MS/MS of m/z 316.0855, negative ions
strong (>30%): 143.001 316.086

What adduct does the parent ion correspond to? [M-H]-
Suggest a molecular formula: C16H16ClN3O2
Determine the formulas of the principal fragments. 143.001 C5H4ClN2O-
Translate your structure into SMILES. O=C1CCC(NC(=O)c2cc(Cl)c[nH]2)C(c2ccccc2)N1
Which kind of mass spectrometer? Orbitrap ID-X
Energy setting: NCE 20%
